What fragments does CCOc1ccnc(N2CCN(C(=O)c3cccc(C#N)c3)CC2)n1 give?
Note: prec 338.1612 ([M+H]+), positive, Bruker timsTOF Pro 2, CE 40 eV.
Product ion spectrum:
102.0345 (193, C7H4N+), 130.0292 (999, C8H4NO+), 136.0510 (25, C6H6N3O+), 138.0667 (61, C6H8N3O+), 173.0715 (88, C10H9N2O+), 179.0934 (43, C8H11N4O+), 199.0872 (25, C12H11N2O+), 310.1309 (59, C16H16N5O2+)
